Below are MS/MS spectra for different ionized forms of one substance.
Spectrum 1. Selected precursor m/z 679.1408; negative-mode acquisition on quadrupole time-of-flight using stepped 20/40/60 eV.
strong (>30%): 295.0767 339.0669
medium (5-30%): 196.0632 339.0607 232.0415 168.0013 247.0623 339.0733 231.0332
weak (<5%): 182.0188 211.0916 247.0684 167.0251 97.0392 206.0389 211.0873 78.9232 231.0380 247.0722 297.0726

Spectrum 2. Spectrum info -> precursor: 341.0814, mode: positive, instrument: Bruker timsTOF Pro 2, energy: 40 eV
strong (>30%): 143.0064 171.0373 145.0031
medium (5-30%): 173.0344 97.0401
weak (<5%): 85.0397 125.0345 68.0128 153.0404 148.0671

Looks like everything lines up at 340.0740 from 679.1408 as [2M-H]-; 340.0741 from 341.0814 as [M+H]+ neutral.
MolecularFormula: C14H14ClFN4O3. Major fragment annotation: from the [2M-H]- precursor, 295.0767 C13H13ClFN4O-. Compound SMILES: c1ccc(Cl)c(F)c1C(C)(C)NC(=O)Cn1cc(C(=O)O)nn1.
